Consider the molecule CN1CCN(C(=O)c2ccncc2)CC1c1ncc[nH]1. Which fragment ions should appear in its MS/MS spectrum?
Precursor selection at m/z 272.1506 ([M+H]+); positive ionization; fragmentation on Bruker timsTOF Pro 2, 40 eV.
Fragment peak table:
98.084	100	C5H10N2+
106.029	45	C6H4NO+
204.114	21	C11H14N3O+
78.034	15	C5H4N+
97.077	14	C5H9N2+
69.045	13	C3H5N2+
83.060	5	C4H7N2+
174.104	4	C10H12N3+
